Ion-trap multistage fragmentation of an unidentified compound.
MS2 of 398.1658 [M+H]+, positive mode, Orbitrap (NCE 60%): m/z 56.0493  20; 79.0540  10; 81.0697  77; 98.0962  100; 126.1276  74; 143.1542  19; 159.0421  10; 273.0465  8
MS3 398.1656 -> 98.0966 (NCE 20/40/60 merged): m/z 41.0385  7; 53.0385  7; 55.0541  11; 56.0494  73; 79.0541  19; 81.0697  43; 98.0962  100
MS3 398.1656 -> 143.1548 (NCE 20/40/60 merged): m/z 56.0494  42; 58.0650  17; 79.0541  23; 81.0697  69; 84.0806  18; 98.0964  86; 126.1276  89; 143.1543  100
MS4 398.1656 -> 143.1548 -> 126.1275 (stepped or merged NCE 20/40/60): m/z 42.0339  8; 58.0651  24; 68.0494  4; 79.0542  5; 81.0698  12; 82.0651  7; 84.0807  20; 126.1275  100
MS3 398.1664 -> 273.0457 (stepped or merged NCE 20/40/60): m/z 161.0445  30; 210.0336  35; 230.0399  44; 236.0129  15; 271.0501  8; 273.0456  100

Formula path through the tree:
C17H22F6N3O+ -(C11H10F6N2O)-> C6H12N+
C17H22F6N3O+ -(C9H3F6NO)-> C8H19N2+ -(H3N)-> C8H16N+
C17H22F6N3O+ -(C8H15N)-> C9H7F6N2O+
Which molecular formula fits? C17H21F6N3O. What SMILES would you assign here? CN(C)C1CCCCC1NC(=O)Nc1cc(C(F)(F)F)cc(C(F)(F)F)c1.
